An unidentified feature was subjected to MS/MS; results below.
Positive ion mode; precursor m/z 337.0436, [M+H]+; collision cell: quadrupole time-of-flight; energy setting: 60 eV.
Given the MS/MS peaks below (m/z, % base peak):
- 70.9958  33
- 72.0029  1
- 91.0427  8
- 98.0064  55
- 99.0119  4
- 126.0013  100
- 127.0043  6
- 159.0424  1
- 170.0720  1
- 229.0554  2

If [M+H]+ is correct, the neutral compound is 337.0436 - 1.0073 = 336.0363 Da.
Q: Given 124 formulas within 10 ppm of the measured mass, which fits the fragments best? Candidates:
C10H13FN4O4S2 +0.3 ppm, 100%
C8H7F3N8O2S -0.5 ppm, 100%
C13H10ClFN6S +0.9 ppm, 100%
C10H10F6N2O2S -1.2 ppm, 100%
C13H12N4O3S2 +3.7 ppm, 100%
No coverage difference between C13H12N4O3S2 and C10H13FN4O4S2 was observed; formula = C13H12N4O3S2 (+3.7 ppm, RDBE 10).
Fragment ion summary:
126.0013 C5H4NOS+, loss of C8H9N3O2S
98.0064 C4H4NS+, loss of C9H9N3O3S
91.0427 C6H5N+, loss of C7H8N3O3S2
Product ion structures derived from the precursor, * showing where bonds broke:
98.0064 *c1scnc1C
91.0427 *Nc1cccc(*)c1
What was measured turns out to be Cc1ncsc1-c1nc(-c2cccc(NS(C)(=O)=O)c2)no1, i.e. C13H12N4O3S2.
